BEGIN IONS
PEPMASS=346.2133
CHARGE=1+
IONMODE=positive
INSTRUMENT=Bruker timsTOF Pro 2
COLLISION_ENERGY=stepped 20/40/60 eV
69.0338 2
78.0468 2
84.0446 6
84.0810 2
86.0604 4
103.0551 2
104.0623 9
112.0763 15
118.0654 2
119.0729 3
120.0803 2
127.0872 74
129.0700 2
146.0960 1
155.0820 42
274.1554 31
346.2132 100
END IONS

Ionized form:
[M+H]+
Neutral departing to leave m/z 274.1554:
C4H8O
Deduce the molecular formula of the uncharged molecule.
C19H27N3O3
What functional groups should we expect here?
imide, tertiary amine, urea, benzene ring, morpholine
Write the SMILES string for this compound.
CC1(C)NC(=O)N(CCN2CC(c3ccccc3)OCC2(C)C)C1=O
